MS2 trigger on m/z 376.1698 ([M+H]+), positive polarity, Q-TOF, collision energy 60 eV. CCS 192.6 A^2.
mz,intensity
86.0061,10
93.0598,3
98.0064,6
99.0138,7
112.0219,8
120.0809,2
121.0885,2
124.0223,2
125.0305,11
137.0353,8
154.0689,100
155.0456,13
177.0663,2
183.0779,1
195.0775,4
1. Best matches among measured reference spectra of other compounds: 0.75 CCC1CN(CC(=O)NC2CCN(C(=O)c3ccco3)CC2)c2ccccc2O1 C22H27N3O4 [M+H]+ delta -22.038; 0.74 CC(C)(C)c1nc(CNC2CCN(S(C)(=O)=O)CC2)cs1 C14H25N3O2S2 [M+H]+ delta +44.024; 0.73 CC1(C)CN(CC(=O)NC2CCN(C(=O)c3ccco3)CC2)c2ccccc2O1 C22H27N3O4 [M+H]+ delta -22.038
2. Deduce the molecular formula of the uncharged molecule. C19H25N3O3S
3. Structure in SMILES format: C1CC1N1C(=O)NC(c2cnc(C3CCCC3)s2)C(C(=O)OCC)=C1C
